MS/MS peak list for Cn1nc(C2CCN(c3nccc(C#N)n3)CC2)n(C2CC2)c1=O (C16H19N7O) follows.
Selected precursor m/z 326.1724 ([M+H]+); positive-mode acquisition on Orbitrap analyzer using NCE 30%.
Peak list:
peak(133.050, 6)
peak(138.066, 6)
peak(152.081, 4)
peak(159.066, 100)
peak(164.081, 2)
peak(180.113, 20)
peak(185.081, 36)
peak(187.097, 10)
peak(194.128, 5)
peak(206.128, 4)
peak(326.172, 24)
